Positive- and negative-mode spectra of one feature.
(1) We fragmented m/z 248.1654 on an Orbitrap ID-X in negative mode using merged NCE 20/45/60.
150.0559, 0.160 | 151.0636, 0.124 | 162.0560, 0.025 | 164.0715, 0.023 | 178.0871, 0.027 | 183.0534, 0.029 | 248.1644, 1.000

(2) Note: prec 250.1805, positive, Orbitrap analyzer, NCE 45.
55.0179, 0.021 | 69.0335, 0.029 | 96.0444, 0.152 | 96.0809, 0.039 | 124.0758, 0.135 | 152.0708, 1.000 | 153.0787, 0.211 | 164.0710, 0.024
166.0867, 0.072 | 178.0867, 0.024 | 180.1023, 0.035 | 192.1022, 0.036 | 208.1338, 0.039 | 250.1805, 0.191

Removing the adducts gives 249.1727 from 248.1654 as [M-H]-; 249.1732 from 250.1805 as [M+H]+.
Formula: C15H23NO2
Fragments: from the [M+H]+ precursor, 166.0867 C9H12NO2+, 153.0787 C8H11NO2+, 152.0708 C8H10NO2+, 124.0758 C7H10NO+, 96.0444 C5H6NO+
Smiles: CCCCc1c(CC=C(C)C)[nH]c(O)c(C)c1=O
